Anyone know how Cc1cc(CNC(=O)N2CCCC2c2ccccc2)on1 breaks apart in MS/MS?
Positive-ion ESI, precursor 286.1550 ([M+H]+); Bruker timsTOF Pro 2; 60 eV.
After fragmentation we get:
**> 30 %** 91.0546 [C7H7+]
**5–30 %** 115.0547 [C9H7+]	116.0624 [C9H8+]	128.0626 [C10H8+]	129.0704 [C10H9+]	131.0857 [C10H11+]
**≤ 5 %** 70.0650 [C4H8N+]	77.0386 [C6H5+]	96.0450 [C5H6NO+]	103.0545 [C8H7+]	127.0544 [C10H7+]
Ion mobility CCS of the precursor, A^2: 165.7
